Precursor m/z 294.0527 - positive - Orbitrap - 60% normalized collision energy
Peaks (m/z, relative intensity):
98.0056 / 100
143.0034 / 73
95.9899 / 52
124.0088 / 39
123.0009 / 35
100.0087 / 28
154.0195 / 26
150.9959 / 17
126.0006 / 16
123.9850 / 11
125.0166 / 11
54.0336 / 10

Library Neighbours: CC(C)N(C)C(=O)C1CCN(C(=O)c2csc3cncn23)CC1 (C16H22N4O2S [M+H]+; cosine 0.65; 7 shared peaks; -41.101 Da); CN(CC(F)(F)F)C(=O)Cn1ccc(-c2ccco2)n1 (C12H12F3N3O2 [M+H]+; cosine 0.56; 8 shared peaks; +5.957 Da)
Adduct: [M+H]+
Candidate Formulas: C12H14ClF2NOS (+0.5 ppm), C10H10F3N3O2S (+2.9 ppm), C7H18Cl2N3O3P (-2.9 ppm), C15H7F4NO (-3.3 ppm), C15H8ClN5 (-4.8 ppm); 27 CHNOPSFCl formulas within 5 ppm
Formula: C10H10F3N3O2S
Smiles: CC(O)(CNC(=O)c1csc2cncn12)C(F)(F)F
Name: N-(3,3,3-trifluoro-2-hydroxy-2-methylpropyl)imidazo[4,3-b][1,3]thiazole-3-carboxamide
